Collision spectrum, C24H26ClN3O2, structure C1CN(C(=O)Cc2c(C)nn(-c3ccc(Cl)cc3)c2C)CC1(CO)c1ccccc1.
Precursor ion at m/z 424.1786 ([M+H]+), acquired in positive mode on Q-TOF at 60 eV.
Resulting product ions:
1) 219.0688	100 C12H12ClN2+
2) 178.0426	26
3) 143.0755	14 C10H9N+
4) 276.0908	9 C14H15ClN3O+
5) 91.0551	7 C7H7+
6) 183.0925	7 C12H11N2+
7) 152.0271	6
8) 177.0295	5
9) 115.0549	4 C9H7+
10) 392.1533	4 C23H23ClN3O+
11) 184.0998	4 C12H12N2+
12) 247.0643	4 C13H12ClN2O+
13) 204.0514	4
14) 205.0534	3 C11H10ClN2+
15) 142.0657	3 C10H8N+
16) 164.0265	3
